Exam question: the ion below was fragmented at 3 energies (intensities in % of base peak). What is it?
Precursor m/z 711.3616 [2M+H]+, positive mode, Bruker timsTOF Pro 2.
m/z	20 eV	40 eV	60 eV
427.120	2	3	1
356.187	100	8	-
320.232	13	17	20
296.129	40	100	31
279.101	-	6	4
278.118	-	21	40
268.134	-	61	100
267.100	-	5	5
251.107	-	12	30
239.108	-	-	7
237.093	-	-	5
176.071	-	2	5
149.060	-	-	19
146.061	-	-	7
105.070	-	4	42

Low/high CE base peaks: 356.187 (C21H26NO4+) / 268.134 (C17H18NO2+).
Question: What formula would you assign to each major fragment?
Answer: 356.187 C21H26NO4+, 296.129 C18H18NO3+, 278.118 C18H16NO2+, 268.134 C17H18NO2+, 251.107 C17H15O2+, 149.060 C9H9O2+, 105.070 C8H9+
Question: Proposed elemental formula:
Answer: C21H25NO4
Question: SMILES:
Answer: O=C(Cc1ccc2c(c1)OCCO2)NCc1cccc(COC(C)C)c1
